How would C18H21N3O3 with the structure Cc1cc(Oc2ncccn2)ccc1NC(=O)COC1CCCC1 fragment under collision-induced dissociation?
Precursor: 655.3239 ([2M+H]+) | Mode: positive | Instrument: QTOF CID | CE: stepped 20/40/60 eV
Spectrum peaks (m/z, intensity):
{260.1034, 100} = C13H14N3O3+
{328.1650, 64} = C18H22N3O3+
{202.0981, 14} = C11H12N3O+
{97.0399, 6} = C4H5N2O+
{106.0656, 3} = C7H8N+
{212.0821, 3} = C12H10N3O+
{242.0931, 2} = C13H12N3O2+
{199.0872, 2}
{214.0985, 2} = C12H12N3O+
{146.0604, 2} = C9H8NO+
Ion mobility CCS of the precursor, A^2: 270.8
